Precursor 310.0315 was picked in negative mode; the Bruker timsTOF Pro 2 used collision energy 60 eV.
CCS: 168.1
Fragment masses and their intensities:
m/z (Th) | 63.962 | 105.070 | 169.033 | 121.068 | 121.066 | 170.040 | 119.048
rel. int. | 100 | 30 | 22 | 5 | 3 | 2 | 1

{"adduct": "[M-H]-", "formula": "C14H14ClNO3S", "groups": "phenol; aniline nitrogen; sulfonamide; benzene ring; aryl chloride", "smiles": "Cc1ccc(S(=O)(=O)Nc2cc(Cl)ccc2O)cc1C"}
